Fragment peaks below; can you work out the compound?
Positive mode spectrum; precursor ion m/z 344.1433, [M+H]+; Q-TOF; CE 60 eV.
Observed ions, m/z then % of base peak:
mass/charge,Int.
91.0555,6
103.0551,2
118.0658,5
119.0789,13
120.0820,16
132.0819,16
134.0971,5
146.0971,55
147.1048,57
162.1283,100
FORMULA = C18H21N3O2S
SMILES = c1ccc2c(c1)N=C(CN(C)c1cccc(C(C)C)c1)NS2(=O)=O
